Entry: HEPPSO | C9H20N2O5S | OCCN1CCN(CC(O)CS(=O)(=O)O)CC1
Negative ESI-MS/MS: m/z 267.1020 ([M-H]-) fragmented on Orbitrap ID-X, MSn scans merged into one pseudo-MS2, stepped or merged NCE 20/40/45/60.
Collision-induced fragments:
Large [> 30 %] | 79.957; 94.981; 267.101
Small [≤ 5 %] | 119.988; 249.091
